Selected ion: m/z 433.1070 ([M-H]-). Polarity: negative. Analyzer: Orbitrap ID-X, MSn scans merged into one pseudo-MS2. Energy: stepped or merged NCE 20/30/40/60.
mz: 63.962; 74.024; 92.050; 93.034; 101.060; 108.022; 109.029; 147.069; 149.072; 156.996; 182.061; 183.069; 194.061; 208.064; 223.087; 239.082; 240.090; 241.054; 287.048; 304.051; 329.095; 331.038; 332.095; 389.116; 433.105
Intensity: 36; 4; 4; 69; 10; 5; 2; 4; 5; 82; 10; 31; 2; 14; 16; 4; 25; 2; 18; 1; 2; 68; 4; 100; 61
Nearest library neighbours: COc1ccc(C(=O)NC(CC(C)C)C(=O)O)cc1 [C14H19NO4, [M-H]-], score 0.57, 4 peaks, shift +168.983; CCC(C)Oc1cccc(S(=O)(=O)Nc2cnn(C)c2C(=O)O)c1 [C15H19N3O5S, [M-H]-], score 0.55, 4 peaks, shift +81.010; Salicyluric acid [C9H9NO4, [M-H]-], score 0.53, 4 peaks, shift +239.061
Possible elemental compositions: C20H22N2O7S (-1.1 ppm), C15H22F4N2O6S (+1.9 ppm), C20H19F5O5 (-2.3 ppm); 142 CHNOPSFCl formulas within 5 ppm
Write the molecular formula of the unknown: C20H22N2O7S
Annotated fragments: 389.116 C19H21N2O5S-; 331.038 C15H11N2O5S-; 156.996 C6H5O3S-; 93.034 C6H5O-; 63.962 O2S-
Substructure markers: 74.024 = glycinate
Degree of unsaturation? 11
Name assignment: Sivelestat
Putative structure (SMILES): CC(C)(C)C(=O)Oc1ccc(S(=O)(=O)Nc2ccccc2C(=O)NCC(=O)O)cc1
